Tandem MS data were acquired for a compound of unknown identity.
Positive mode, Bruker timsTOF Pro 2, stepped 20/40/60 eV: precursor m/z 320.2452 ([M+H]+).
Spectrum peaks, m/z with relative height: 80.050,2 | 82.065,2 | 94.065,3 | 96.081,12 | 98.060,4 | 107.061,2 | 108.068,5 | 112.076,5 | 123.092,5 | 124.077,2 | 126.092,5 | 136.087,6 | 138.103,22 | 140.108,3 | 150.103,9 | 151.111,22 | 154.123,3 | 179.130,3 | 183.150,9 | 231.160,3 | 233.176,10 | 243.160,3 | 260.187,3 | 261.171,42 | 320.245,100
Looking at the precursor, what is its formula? C17H30N5O+. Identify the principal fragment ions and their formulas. 261.171 C14H21N4O+; 138.103 C7H12N3+; 96.081 C6H10N+. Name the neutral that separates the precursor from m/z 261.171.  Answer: C3H9N. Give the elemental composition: C17H29N5O. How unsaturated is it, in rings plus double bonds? 6. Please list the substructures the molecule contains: amide, tertiary amine, aniline nitrogen, piperidine, pyrimidine. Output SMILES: c1(N(C)C)nc(C)cc(CN2CCC(C(=O)NC(C)C)CC2)n1. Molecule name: 1-{[2-(dimethylamino)-6-methylpyrimidin-4-yl]methyl}-N-(propan-2-yl)piperidine-4-carboxamide.
